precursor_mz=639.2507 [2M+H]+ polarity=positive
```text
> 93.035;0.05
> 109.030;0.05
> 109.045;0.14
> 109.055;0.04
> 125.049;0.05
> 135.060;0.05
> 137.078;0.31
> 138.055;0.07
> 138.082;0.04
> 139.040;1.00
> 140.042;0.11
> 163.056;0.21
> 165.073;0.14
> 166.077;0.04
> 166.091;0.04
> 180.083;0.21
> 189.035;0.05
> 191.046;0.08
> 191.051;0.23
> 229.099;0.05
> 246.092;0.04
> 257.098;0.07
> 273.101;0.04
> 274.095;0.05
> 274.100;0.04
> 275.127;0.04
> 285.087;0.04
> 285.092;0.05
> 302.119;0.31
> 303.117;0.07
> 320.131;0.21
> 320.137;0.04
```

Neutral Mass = 319.1220
Formula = C17H18FNO4
Fragments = 285.092 C17H14FO3+; 163.056 C10H8FO+; 138.055 C7H8NO2+; 135.060 C9H8F+; 109.045 C7H6F+
Diagnostic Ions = 109.045 = fluorobenzyl
Smiles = Cc1cc(CNC(=O)C(C)Cc2cccc(F)c2)oc1C(=O)O
Instrument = Bruker timsTOF Pro 2
Collision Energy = 60 eV
Ccs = 233.1
